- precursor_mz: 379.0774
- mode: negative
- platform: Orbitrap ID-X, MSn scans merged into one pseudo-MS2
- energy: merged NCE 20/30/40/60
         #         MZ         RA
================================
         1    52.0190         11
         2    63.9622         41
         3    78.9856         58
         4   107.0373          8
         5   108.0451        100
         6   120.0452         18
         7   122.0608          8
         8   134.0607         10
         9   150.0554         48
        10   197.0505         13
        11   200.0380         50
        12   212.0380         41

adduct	[M-H]-
formula	C17H20N2O4S2
groups	aniline nitrogen, sulfonamide, benzene ring
smiles	Cc1ccc(S(=O)(=O)N2CCc3ccccc32)c(C)c1NS(C)(=O)=O
